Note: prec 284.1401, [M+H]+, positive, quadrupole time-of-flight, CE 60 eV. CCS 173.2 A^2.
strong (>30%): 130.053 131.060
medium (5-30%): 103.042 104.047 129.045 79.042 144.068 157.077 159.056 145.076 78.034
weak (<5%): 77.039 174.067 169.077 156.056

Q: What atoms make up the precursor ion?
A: C16H18N3O2+
Q: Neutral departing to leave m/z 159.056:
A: C7H11NO
Q: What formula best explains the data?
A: C16H17N3O2
Q: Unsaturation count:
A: 10
Q: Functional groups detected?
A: amide, pyridine
Q: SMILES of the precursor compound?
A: O=C(c1cnc2cnccc2c1)N1CCOCC2(CC2)C1
